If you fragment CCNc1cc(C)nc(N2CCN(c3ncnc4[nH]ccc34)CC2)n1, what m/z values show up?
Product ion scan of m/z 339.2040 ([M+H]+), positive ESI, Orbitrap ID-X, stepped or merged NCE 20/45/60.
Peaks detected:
339.2038 100 C17H23N8+
205.1447 9 C11H17N4+
187.0978 12 C10H11N4+
179.1291 46 C9H15N4+
161.0820 85 C8H9N4+
151.0977 5 C7H11N4+
136.0868 2 C7H10N3+
118.0399 3 C6H4N3+
108.0555 2 C5H6N3+
44.0495 4 C2H6N+
